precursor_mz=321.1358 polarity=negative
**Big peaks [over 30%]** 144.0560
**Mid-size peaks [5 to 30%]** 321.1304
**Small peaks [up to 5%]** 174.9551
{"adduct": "[M-H]-", "formula": "C18H18N4O2", "smiles": "COc1ccc(C(=O)NCCn2ccnc2-c2cccnc2)cc1", "instrument": "Orbitrap ID-X", "collision_energy": "merged NCE 20/30/60"}
